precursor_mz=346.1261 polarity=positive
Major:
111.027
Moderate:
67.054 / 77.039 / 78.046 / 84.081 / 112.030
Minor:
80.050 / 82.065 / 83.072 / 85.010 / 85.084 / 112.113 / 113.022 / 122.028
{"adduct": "[M+H]+", "formula": "C14H23N3O3S2", "name": "1-[1-(ethanesulfonyl)piperidin-4-yl]-3-[(1R)-1-(thiophen-2-yl)ethyl]urea", "smiles": "CCS(=O)(=O)N1CCC(NC(=O)NC(C)c2cccs2)CC1", "instrument": "Bruker timsTOF Pro 2", "collision_energy": "60 eV", "ccs": "174.0"}
